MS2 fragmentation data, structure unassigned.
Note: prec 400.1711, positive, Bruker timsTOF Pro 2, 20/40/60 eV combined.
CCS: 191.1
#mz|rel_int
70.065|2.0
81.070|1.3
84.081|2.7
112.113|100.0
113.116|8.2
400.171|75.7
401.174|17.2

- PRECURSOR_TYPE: [M+H]+
- Precursor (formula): C18H27FN3O4S+
- What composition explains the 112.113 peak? C7H14N+
- The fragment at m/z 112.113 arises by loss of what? C11H13FN2O4S
- Anyone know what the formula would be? C18H26FN3O4S
- What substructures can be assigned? carboxylic acid; tertiary amine; sulfonamide; benzene ring; piperidine; piperazine; aryl fluoride
- Assigned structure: CN1CCCCC1CN1CCN(S(=O)(=O)c2cc(F)cc(C(=O)O)c2)CC1
- Chemical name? 3-fluoro-5-({4-[(1-methylpiperidin-2-yl)methyl]piperazin-1-yl}sulfonyl)benzoic acid
